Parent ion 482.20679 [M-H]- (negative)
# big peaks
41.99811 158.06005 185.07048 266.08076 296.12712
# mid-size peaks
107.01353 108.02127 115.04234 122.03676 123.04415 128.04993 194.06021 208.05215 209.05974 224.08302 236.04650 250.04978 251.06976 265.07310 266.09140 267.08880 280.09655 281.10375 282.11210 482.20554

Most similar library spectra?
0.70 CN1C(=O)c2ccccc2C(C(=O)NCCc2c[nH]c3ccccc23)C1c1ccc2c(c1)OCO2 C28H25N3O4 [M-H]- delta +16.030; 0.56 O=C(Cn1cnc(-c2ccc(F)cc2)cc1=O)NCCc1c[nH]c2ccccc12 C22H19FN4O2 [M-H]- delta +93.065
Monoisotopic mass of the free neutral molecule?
483.2158
Give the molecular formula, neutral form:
C29H29N3O4
Which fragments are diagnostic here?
41.99811 = cyanate
Proposed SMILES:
COc1ccc(C2C(C(=O)NCCc3c[nH]c4ccccc34)c3ccccc3C(=O)N2C)cc1OC
Which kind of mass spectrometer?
Orbitrap ID-X, MSn scans merged into one pseudo-MS2
Which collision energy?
merged NCE 20/30/40/60
